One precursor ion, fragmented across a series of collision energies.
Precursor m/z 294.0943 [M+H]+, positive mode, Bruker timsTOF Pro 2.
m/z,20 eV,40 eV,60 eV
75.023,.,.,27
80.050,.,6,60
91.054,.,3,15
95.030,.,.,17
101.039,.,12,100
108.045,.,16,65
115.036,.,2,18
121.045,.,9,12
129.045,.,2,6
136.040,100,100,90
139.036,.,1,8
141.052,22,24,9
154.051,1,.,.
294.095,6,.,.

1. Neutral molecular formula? C15H13F2NO3
2. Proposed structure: Cc1ccc(C(=O)OCCc2cccc(F)c2F)c(=O)[nH]1
3. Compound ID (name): 2-(2,3-difluorophenyl)ethyl 6-methyl-2-oxo-1,2-dihydropyridine-3-carboxylate
